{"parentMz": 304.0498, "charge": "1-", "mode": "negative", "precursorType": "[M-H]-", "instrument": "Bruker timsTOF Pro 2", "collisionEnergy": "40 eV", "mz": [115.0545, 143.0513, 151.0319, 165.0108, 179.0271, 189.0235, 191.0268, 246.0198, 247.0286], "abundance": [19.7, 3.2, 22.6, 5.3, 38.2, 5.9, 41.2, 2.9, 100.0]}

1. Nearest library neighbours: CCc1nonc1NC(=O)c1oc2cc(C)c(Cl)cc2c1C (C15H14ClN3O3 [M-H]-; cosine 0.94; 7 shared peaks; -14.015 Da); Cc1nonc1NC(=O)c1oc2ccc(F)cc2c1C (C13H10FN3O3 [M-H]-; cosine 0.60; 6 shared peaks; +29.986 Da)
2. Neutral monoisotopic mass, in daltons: 305.0567
3. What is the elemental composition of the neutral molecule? C14H12ClN3O3
4. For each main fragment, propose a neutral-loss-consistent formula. 191.0268 C11H8ClO-; 179.0271 C10H8ClO-; 165.0108 C9H6ClO-; 151.0319 C9H8Cl-; 115.0545 C9H7-
5. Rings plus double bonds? 10
6. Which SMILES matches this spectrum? Cc1cc2oc(C(=O)Nc3nonc3C)c(C)c2cc1Cl
